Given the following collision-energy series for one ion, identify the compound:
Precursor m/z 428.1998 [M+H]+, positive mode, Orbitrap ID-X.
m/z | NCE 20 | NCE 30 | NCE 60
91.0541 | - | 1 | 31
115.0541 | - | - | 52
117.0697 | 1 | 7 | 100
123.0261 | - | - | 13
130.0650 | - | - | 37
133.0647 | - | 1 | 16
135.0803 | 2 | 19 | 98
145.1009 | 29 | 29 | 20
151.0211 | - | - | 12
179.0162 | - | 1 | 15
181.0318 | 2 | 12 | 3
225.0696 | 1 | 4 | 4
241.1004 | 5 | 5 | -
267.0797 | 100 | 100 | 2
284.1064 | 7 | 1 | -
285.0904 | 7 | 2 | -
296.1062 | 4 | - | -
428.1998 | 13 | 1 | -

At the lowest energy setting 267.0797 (C12H15N2O3S+) is the base peak; at the highest, 117.0697 (C9H9+) is.
1. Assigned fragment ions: 267.0797 C12H15N2O3S+, 181.0318 C9H9O2S+, 179.0162 C9H7O2S+, 151.0211 C8H7OS+, 145.1009 C11H13+, 130.0650 C9H8N+, 123.0261 C7H7S+, 117.0697 C9H9+
2. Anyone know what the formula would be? C23H29N3O3S
3. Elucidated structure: CN(C)S(=O)(=O)c1cccc2c1CCN(C(=O)NCC1(Cc3ccccc3)CC1)C2
